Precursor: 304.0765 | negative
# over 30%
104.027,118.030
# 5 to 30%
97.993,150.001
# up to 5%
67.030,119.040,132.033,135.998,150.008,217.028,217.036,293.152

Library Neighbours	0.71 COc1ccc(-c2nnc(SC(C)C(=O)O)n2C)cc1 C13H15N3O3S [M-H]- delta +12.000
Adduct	[M-H]-
Neutral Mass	305.0834
Formula	C14H15N3O3S
Smiles	COc1ccc(-c2nnc(N3CCCC3C(=O)O)s2)cc1
Instrument	Bruker timsTOF Pro 2
Collision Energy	60 eV
Ccs	178.4
